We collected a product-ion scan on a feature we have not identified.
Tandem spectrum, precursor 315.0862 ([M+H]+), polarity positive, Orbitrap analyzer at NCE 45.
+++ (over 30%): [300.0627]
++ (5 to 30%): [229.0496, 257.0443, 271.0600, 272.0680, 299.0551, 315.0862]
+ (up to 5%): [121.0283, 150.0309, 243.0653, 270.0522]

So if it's [M+H]+, the molecule itself is 315.0862 - 1.0073 = 314.0789 Da.
My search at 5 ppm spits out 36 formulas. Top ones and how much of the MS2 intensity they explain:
C15H16F2O3S +0.3 ppm, 100%
C17H14O6 -0.4 ppm, 100%
C8H16FN4O6P -0.7 ppm, 98%
Candidate C17H14O6 preferred (-0.4 ppm, RDBE 11); candidates such as C15H16F2O3S achieve the same coverage only with more heteroatom kinds.
Which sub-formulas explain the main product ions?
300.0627 C16H12O6+, loss of a methyl radical (CH3)
299.0551 C16H11O6+, loss of CH4
272.0680 C15H12O5+, loss of C2H3O
271.0600 C15H11O5+, loss of C2H4O
257.0443 C14H9O5+, loss of C3H6O
The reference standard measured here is Kumatakenin, C17H14O6, COc1cc(O)c2c(=O)c(OC)c(-c3ccc(O)cc3)oc2c1.
Natural-product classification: Shikimates and Phenylpropanoids; Flavonoids
What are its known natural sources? Glycyrrhiza glabra, Chiliadenus iphionoides, among others
